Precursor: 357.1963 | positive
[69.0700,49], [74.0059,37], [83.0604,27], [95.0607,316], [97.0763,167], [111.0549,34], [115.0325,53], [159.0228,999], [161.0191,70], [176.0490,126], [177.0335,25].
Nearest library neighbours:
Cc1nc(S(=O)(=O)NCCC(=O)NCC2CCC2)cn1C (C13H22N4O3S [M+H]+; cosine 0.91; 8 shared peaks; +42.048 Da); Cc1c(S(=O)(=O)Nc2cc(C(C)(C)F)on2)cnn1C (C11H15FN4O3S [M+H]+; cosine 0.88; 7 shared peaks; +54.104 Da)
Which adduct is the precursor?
[M+H]+
Formula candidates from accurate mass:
C24H24N2O (+0.4 ppm), C17H34Cl2O3 (+1.5 ppm), C16H28N4O3S (+2.3 ppm), C11H29ClN8OS (+4.7 ppm), C16H28F4N2S (-5.4 ppm); 49 CHNOPSFCl formulas within 10 ppm
Based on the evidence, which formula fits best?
C16H28N4O3S
MS2 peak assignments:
176.0490 C5H10N3O2S+; 115.0325 C4H7N2S+; 97.0763 C5H9N2+; 95.0607 C5H7N2+; 69.0700 C5H9+
Neutral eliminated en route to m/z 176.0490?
C11H19NO
Which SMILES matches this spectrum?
Cc1nc(S(=O)(=O)NCCC(=O)NCCC2CCCCC2)cn1C
Which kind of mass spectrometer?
Bruker timsTOF Pro 2
Collision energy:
60 eV
CCS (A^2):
190.4
